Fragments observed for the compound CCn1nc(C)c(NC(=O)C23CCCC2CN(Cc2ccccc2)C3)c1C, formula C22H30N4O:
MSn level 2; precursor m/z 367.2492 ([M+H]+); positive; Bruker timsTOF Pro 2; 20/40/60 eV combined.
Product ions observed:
strong (>30%): 91.0545 [C7H7+] 228.1390 [C15H18NO+] 367.2500 [C22H31N4O+]
medium (5-30%): 200.1441 [C14H18N+] 230.1658 [C14H20N3+] 349.2388 [C22H29N4+]
weak (<5%): 81.0701 [C6H9+] 137.1078 [C8H13N2+]
CCS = 196.1
